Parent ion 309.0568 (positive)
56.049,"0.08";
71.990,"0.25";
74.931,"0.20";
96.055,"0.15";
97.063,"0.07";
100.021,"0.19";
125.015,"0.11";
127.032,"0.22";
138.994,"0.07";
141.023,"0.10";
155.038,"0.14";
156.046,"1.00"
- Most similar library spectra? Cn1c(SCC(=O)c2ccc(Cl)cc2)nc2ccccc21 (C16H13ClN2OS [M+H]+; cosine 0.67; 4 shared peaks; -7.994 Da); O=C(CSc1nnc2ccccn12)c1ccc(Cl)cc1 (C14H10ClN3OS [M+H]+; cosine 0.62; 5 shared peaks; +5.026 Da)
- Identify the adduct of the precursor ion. [M+H]+
- Formulas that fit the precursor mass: C9H3F3N10 (+0.3 ppm), C13H13ClN4OS (-1.1 ppm), C6H12F4N6S2 (-1.9 ppm), C12H11F3O6 (-4.1 ppm); 44 CHNOPSFCl formulas within 5 ppm
- Suggest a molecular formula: C13H13ClN4OS
- Do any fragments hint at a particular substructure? 125.015 = chlorobenzyl
- Which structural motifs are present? ketone, guanidine, thioether, benzene ring, aryl chloride
- Structure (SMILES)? O=C(CSC1=NNC2=NCCCN21)c1ccc(Cl)cc1
- MS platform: Orbitrap ID-X
- CE: 60% (normalized)
